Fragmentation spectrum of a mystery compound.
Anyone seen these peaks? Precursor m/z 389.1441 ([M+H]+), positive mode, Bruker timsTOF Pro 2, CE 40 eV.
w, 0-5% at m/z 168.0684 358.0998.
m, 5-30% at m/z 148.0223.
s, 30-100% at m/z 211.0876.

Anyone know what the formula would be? C22H20N4OS. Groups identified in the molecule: amide; benzene ring; pyrazole; thiazole. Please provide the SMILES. CN(Cc1nc2ccccc2s1)C(=O)c1cc(C2CC2)nn1-c1ccccc1.
